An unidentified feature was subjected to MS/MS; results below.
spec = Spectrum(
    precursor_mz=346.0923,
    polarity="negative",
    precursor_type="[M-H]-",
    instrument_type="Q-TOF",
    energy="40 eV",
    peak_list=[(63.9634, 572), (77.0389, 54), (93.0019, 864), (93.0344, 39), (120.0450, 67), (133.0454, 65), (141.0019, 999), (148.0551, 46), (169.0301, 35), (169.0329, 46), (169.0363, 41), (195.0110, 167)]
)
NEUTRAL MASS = 347.0991
PRECURSOR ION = C18H17FNO3S-
FRAGMENTS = 195.0110 C9H7O3S-; 141.0019 C6H5O2S-; 120.0450 C7H6NO-; 93.0019 C2H5O2S-; 63.9634 O2S-
FORMULA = C18H18FNO3S
RDBE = 10
GROUPS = amide, benzene ring, aryl fluoride
SMILES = CCS(=O)(=O)c1ccccc1C(=O)NC1CCc2cc(F)ccc21
